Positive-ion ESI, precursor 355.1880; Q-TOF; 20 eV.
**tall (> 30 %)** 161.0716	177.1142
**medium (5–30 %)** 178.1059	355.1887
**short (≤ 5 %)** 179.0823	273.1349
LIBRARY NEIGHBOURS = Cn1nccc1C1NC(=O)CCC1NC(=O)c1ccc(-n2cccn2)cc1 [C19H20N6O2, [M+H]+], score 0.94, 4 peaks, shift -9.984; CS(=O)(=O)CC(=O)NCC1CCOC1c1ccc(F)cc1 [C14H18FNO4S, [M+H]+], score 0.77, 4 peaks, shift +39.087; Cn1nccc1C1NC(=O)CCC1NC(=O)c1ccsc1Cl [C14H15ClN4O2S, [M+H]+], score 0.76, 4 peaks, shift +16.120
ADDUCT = [M+H]+
NEUTRAL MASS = 354.1804
CANDIDATE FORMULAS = C18H22N6O2 (+0.8 ppm), C20H28F2OS (-6.1 ppm), C18H24F6 (+7.1 ppm); 51 CHNOPSFCl formulas within 10 ppm
FORMULA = C18H22N6O2
FRAGMENTS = 273.1349 C14H17N4O2+, 177.1142 C9H13N4+, 161.0716 C9H9N2O+
GROUPS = amide; lactam; pyridine; pyrazole
SMILES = Cn1cc(C2NC(=O)CCC2NC(=O)c2ccc(NC3CC3)nc2)cn1
